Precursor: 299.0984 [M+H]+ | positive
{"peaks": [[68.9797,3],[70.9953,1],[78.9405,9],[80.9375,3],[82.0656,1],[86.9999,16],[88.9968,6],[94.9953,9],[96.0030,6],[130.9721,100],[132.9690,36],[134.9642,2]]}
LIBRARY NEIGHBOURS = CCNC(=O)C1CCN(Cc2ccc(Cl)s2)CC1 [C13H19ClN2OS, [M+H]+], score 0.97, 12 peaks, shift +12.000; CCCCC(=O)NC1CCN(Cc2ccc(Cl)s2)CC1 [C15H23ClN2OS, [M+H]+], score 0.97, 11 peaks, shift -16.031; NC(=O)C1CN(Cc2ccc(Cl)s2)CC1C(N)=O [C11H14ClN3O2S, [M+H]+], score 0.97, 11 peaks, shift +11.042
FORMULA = C14H19ClN2OS
FRAGMENTS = 130.9721 C5H4ClS+, 96.0030 C5H4S+, 94.9953 C5H3S+
SMILES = O=C(NC1CCN(Cc2ccc(Cl)s2)CC1)C1CC1
INSTRUMENT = Bruker timsTOF Pro 2
COLLISION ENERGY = 60 eV
CCS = 167.5
